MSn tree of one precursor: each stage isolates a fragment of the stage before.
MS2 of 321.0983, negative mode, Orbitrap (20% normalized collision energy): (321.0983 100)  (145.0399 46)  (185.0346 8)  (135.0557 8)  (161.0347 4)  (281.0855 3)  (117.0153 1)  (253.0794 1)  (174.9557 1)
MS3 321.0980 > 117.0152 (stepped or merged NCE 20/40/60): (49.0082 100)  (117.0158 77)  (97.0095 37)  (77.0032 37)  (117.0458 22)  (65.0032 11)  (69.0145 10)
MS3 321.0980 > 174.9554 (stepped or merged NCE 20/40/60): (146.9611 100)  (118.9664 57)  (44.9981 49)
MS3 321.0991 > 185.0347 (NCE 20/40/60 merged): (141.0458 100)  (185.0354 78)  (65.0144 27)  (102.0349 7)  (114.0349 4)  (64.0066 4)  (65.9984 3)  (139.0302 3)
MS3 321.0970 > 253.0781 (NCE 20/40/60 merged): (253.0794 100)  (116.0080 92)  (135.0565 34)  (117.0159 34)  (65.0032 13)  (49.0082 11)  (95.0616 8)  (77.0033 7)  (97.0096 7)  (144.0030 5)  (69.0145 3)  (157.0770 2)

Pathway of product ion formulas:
C17H13N4O3- -(C7H8N2O)-> C10H5N2O2-
{"adduct": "[M-H]-", "formula": "C17H14N4O3", "name": "N'-[2-(4-oxoquinazolin-3-yl)acetyl]benzohydrazide", "smiles": "O=C(Cn1cnc2ccccc2c1=O)NNC(=O)c1ccccc1"}
